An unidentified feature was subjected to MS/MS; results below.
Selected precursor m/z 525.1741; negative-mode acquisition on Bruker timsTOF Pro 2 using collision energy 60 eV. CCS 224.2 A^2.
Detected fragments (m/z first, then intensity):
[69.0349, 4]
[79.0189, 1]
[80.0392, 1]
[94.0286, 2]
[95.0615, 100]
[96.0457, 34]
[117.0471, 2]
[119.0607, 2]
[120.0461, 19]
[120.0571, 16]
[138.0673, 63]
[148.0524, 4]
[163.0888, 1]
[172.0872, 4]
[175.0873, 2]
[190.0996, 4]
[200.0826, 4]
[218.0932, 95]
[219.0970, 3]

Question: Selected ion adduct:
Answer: [2M-H]-
Question: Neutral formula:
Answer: C12H13N3O4
Question: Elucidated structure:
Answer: CCc1cc(C(=O)NCc2ccc(C(=O)O)o2)n[nH]1
